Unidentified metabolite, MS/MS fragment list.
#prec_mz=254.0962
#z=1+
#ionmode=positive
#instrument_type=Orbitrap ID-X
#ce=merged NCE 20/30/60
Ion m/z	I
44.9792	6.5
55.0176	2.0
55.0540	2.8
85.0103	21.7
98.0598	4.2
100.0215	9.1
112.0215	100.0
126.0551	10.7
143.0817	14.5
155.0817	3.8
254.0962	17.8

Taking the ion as [M+H]+, the neutral mass is 254.0962 - 1.0073 = 253.0889 Da.
9 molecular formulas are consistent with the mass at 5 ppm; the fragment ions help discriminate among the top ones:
C11H15N3O2S +1.7 ppm, 88%
C8H16FN3O3S -2.8 ppm, 88%
C9H17FNO4P +4.0 ppm, 11%
C9H20NO3PS -4.9 ppm, 77%
Coverage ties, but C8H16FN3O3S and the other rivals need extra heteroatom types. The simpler C11H15N3O2S is right (+1.7 ppm; RDBE 6).
Reading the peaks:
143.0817 C6H11N2O2+, loss of C5H5NS
126.0551 C6H8NO2+, loss of C5H8N2S
112.0215 C5H6NS+, loss of C6H10N2O2
100.0215 C4H6NS+, loss of C7H10N2O2
98.0598 C5H8NO+, loss of C6H8N2OS
Each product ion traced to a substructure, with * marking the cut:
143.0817 *NC(=O)C1CCNC(=O)C1
126.0551 *C(=O)C1CCNC(=O)C1
112.0215 *Cc1scnc1C
100.0215 *c1scnc1C
Solution: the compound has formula C11H15N3O2S and SMILES Cc1ncsc1CNC(=O)C1CCNC(=O)C1.
